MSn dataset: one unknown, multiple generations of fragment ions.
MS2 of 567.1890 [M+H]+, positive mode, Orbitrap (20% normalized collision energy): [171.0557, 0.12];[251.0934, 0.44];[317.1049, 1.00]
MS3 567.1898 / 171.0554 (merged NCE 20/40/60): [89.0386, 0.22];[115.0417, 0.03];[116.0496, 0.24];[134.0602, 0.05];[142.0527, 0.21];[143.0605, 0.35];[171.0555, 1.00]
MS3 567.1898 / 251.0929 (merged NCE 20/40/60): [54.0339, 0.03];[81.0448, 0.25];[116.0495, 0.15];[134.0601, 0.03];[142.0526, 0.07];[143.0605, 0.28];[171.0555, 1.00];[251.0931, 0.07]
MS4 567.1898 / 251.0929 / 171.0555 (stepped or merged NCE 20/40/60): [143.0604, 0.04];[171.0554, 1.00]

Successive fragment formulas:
C27H26F3N8OS+, minus C17H19F3N6S gives C10H7N2O+
C27H26F3N8OS+, minus C13H15F3N4S gives C14H11N4O+, minus C4H4N2 gives C10H7N2O+
{"formula": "C27H25F3N8OS", "smiles": "N#Cc1cc2cc(CN3CCC(Nc4ncnc5sc(CC(F)(F)F)cc45)CC3)c(O)cc2n1Cc1cn[nH]c1"}
